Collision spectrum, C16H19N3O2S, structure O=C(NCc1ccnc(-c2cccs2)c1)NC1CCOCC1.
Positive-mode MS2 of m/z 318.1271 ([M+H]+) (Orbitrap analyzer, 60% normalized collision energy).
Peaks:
[162.0373,4.3%] C9H8NS+
[174.0374,2.5%] C10H8NS+
[175.0452,23.2%] C10H9NS+
[189.0483,5.2%] C10H9N2S+
[217.0432,100.0%] C11H9N2OS+
